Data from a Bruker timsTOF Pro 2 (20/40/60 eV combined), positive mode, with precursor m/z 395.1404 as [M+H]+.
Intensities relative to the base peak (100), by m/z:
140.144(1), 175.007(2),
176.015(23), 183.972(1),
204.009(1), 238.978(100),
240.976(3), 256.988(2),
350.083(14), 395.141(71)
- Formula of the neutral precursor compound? C19H24Cl2N4O
- SMILES: CN(C)CCC1CCN(C(=O)c2ccn(-c3ccc(Cl)c(Cl)c3)n2)CC1
